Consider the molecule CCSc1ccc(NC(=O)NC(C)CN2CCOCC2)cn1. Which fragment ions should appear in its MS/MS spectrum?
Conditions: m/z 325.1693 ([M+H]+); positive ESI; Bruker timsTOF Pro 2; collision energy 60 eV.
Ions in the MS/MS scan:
84.0812	8	C5H10N+
86.0605	7	C4H8NO+
94.0534	9	C5H6N2+
95.0606	16	C5H7N2+
98.0059	7
112.0221	16	C5H6NS+
119.0245	80	C6H3N2O+
125.0167	13	C5H5N2S+
126.0376	13	C6H8NS+
128.1078	78	C7H14NO+
152.0045	8	C6H4N2OS+
153.0125	100	C6H5N2OS+
153.0484	16	C7H9N2S+
181.0436	13	C8H9N2OS+
209.0623	11
210.0689	7	C9H12N3OS+
